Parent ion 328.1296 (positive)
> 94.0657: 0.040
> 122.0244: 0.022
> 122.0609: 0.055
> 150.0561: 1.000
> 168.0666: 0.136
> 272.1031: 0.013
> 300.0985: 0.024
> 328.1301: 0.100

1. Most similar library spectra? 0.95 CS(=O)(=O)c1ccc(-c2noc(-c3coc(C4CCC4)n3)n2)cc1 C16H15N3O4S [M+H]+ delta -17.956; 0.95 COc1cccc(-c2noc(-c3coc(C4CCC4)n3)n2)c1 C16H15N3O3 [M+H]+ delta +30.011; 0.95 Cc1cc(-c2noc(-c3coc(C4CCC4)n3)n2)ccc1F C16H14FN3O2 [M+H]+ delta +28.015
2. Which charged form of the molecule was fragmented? [M+H]+
3. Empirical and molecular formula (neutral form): C17H17N3O4
4. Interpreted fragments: 122.0609 C7H8NO+; 94.0657 C6H8N+
5. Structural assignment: COc1ccc(-c2noc(-c3coc(C4CCC4)n3)n2)cc1OC
6. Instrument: Bruker timsTOF Pro 2
7. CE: stepped 20/40/60 eV
8. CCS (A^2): 182.8
